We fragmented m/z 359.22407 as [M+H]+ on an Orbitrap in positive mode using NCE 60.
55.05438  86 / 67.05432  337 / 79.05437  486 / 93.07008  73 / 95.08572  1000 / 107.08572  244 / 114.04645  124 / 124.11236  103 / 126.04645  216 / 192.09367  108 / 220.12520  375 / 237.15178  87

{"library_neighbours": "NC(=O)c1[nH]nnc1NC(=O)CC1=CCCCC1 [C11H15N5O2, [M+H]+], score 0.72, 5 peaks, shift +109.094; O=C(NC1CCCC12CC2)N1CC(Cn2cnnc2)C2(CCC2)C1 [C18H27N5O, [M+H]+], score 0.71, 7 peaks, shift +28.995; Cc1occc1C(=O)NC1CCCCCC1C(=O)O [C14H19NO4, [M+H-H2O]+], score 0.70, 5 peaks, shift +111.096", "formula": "C20H27FN4O", "fragments": "220.12520 C12H15FN3+, 95.08572 C7H11+, 79.05437 C6H7+", "smiles": "O=C(NC12CCCC1N(c1cc(F)ncn1)CCC2)C1CC2CCCC21"}
